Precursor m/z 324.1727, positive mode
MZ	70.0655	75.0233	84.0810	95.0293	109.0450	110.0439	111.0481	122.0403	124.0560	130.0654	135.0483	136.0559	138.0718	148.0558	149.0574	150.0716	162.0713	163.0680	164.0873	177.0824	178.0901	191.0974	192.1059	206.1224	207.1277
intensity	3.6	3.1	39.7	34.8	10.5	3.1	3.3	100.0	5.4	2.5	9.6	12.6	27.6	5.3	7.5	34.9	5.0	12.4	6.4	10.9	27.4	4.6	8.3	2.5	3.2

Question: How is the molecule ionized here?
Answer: [M+H]+
Question: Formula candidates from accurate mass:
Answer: C16H22FN3O3 (+2.8 ppm), C24H21N (-6.1 ppm), C15H30ClNO2S (-9.8 ppm); 30 CHNOPSFCl formulas within 10 ppm
Question: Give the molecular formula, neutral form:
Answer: C16H22FN3O3
Question: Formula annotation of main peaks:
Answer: 150.0716 C9H9FN+, 122.0403 C7H5FN+, 84.0810 C5H10N+
Question: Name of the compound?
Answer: (2R)-2-{2-[4-(4-fluorophenyl)piperazin-1-yl]propanamido}propanoic acid
Question: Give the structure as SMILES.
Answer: CC(NC(=O)C(C)N1CCN(c2ccc(F)cc2)CC1)C(=O)O
Question: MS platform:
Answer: Bruker timsTOF Pro 2
Question: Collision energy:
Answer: 60 eV
Question: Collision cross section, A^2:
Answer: 179.1
